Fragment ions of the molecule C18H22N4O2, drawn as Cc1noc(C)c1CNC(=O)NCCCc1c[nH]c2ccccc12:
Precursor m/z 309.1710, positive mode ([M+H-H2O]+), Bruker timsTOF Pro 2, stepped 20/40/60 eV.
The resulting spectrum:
{"peaks": [[91.055,0.27],[108.056,0.03,"C5H6N3+"],[115.055,0.03,"C9H7+"],[116.062,0.07],[129.071,0.07,"C10H9+"],[131.086,0.58],[134.072,0.03,"C7H8N3+"],[148.088,0.03,"C8H10N3+"],[160.113,1.00,"C11H14N+"],[162.067,0.10,"C8H8N3O+"],[186.092,0.11,"C12H12NO+"],[205.109,0.05],[309.172,0.43,"C18H21N4O+"]]}
Ion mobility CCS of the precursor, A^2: 180.2
